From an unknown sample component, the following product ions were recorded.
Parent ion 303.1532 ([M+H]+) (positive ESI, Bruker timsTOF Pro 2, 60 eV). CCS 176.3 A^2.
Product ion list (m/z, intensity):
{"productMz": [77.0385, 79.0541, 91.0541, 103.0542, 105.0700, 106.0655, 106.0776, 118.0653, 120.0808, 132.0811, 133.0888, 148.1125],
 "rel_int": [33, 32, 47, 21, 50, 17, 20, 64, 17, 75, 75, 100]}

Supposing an [M+H]+ ion, M works out to 303.1532 - 1.0073 = 302.1459 Da.
Formula: C17H22N2OS, +2.1 ppm, RDBE 8 (one of 34 candidates at 10 ppm).
Can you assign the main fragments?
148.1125 C10H14N+, loss of C7H9NOS
133.0888 C9H11N+, loss of C8H12NOS
132.0811 C9H10N+, loss of C8H13NOS
118.0653 C8H8N+, loss of C9H15NOS
105.0700 C8H9+, loss of C9H14N2OS
91.0541 C7H7+, loss of C10H16N2OS
77.0385 C6H5+, loss of C11H18N2OS; phenyl
Substructure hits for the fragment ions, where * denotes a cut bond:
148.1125 *C(C)Nc1cc(C)cc(C)c1
118.0653 *Nc1cc(C)cc(C)c1
105.0700 *c1cc(C)cc(C)c1
Final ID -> c1c(C)cc(C)cc1NC(C)C(=O)NCCc1cccs1 | C17H22N2OS
